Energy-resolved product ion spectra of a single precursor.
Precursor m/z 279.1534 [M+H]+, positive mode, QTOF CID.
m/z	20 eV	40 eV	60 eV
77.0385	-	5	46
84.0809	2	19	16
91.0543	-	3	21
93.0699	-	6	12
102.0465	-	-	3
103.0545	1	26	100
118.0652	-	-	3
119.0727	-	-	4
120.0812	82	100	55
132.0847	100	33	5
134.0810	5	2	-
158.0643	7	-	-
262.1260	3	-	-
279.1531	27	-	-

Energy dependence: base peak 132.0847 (C6H14NS+) at low CE -> 103.0545 (C8H7+) at high CE.
fragments: 132.0847 C6H14NS+; 120.0812 C8H10N+; 103.0545 C8H7+; 93.0699 C7H9+; 91.0543 C7H7+; 84.0809 C5H10N+; 77.0385 C6H5+
formula: C15H22N2OS
smiles: c1ccccc1CC(N)C(=O)N1CCC(CSC)C1
